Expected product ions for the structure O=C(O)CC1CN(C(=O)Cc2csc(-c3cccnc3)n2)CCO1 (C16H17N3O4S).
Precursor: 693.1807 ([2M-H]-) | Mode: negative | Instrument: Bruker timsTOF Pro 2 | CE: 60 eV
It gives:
INTENSE: [144.066 [C6H10NO3-]	175.033 [C9H7N2S-]]
MODERATE: [201.013 [C10H5N2OS-]]
FAINT: [198.060	215.065	262.066 [C12H12N3O2S-]]
